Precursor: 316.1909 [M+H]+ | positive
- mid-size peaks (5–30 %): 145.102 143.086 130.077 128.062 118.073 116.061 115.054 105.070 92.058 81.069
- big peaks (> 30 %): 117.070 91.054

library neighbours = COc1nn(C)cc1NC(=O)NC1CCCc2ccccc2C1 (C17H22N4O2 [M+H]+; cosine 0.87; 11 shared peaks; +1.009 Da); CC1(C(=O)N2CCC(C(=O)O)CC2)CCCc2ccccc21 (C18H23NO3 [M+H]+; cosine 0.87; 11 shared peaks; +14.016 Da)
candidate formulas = C19H25NO3 (+0.6 ppm), C14H28F3NOS (-2.4 ppm), C13H27F2NO5 (-6.7 ppm), C17H24F3NO (+8.3 ppm), C11H26FN3O6 (+9.7 ppm); 18 CHNOPSFCl formulas within 10 ppm
formula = C19H25NO3
diagnostic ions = 91.054 = benzyl/tropylium
rdbe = 8
smiles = O=C(O)C1CCC(C(=O)N2CCC(Cc3ccccc3)C2)CC1
name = (1r,4r)-4-(3-benzylpyrrolidine-1-carbonyl)cyclohexane-1-carboxylic acid
instrument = Bruker timsTOF Pro 2
collision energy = 60 eV
ccs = 175.8
